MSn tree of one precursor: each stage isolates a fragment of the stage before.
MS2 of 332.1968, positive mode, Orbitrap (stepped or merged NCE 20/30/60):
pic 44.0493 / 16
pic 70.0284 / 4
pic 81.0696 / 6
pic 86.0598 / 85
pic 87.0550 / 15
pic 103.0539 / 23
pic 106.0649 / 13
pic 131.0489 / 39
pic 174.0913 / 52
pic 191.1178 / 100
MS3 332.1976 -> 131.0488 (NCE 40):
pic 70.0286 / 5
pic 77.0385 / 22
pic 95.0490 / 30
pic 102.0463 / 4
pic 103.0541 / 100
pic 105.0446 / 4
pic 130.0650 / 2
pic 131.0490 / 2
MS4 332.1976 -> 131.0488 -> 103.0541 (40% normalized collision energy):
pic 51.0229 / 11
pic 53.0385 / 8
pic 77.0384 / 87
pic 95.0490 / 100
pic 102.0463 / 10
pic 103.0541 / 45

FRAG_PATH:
C18H26N3O3+ -(C9H19N3O2)-> C9H7O+ -(CO)-> C8H7+
1. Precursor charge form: [M+H]+
2. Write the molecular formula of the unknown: C18H25N3O3
3. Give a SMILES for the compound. O=C1CC(c2ccccc2)N(C(=O)NC2CCC(O)CC2)CCN1
